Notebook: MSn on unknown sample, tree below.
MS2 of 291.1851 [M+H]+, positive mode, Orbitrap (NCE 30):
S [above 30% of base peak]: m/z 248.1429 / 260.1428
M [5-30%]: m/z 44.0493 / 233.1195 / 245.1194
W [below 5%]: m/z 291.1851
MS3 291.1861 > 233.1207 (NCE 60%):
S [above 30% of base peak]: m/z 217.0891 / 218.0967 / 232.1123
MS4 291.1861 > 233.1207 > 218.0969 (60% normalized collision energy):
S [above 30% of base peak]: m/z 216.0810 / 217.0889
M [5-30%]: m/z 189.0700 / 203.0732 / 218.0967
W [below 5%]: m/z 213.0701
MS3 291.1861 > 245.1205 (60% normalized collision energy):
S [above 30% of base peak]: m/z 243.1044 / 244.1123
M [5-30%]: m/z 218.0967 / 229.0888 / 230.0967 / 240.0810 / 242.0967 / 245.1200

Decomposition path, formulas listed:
C20H23N2+ -(C3H8N)-> C17H15N+ -(CH3)-> C16H12N+
C20H23N2+ -(C2H8N)-> C18H15N+
Q: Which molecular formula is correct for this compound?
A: C20H22N2
Q: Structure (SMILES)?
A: CN1CCC(=C2c3ccccc3CCc3cccnc32)CC1
Q: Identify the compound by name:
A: Azatadine
